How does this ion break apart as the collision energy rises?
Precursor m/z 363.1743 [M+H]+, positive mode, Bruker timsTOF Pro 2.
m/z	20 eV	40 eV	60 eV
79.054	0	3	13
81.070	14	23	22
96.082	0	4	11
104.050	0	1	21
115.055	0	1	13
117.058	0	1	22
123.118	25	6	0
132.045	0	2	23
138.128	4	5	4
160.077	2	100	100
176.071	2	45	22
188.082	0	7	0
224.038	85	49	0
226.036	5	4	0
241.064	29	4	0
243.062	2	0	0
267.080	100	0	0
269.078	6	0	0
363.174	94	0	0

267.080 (C12H15N2O3S+) rules the low-energy spectrum, and 160.077 (C10H10NO+) rules the high-energy one.
What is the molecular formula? C19H26N2O3S. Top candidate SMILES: CC1CC2CCCCC2N1S(=O)(=O)c1ccc(N2CCCC2=O)cc1.
